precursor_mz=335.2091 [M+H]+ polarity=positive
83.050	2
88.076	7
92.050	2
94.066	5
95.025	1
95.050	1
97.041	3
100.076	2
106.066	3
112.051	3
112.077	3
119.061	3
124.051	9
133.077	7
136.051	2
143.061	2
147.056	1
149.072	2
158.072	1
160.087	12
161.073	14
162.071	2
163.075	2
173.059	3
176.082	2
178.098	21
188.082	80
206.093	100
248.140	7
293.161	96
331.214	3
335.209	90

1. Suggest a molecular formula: C17H26N4O3
2. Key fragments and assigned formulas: 293.161 C14H21N4O3+; 206.093 C10H12N3O2+; 188.082 C10H10N3O+; 178.098 C9H12N3O+; 161.073 C9H9N2O+; 160.087 C9H10N3+; 133.077 C8H9N2+; 124.051 C5H6N3O+
3. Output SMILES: CC(C)Oc1nccnc1N1CC(C)C(C(=O)N2CCOCC2)C1
4. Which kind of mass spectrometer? Bruker timsTOF Pro 2
5. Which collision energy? stepped 20/40/60 eV
6. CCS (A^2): 182.8
